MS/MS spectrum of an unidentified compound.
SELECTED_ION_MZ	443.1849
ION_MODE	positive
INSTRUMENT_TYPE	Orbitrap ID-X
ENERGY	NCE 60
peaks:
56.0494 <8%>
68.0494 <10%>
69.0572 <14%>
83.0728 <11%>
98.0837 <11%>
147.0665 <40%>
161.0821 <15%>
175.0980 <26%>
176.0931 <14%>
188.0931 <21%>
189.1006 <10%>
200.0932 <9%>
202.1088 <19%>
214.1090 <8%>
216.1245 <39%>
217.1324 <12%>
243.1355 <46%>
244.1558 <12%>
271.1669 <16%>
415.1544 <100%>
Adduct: [M+H]+
Precursor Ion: C21H27N6O3S+
Neutral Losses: C2H4 (ethylene) to 415.1544
Formula: C21H26N6O3S
Groups: methoxy; aniline nitrogen; sulfonamide; benzene ring
Smiles: COc1ccccc1S(=O)(=O)N1CCCN(c2ccc3nnc(C4CCC4)n3n2)CC1
